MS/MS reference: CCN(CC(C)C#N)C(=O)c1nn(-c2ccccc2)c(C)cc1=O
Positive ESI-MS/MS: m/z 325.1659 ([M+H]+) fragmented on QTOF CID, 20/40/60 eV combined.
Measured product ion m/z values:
77.0391:2[C6H5+] 89.0393:7 103.0547:4 115.0421:4 116.0502:11 130.0659:10 142.0532:40[C9H6N2+] 155.0613:3[C10H7N2+] 156.0686:5[C10H8N2+] 157.0760:3[C10H9N2+] 185.0716:96[C11H9N2O+] 212.0829:5[C12H10N3O+] 213.0670:32[C12H9N2O2+] 231.0776:3 258.1244:4[C14H16N3O2+] 325.1668:100[C18H21N4O2+]
